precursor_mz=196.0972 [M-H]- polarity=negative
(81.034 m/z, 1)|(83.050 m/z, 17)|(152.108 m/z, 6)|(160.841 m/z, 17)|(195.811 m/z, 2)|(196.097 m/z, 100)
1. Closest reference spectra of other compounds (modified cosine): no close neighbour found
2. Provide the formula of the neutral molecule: C10H15NO3
3. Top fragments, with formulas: 152.108 C9H14NO-; 83.050 C5H7O-
4. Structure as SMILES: OC(=O)C12CCCCC(=O)N1CCC2
5. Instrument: Orbitrap ID-X
6. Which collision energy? NCE 30
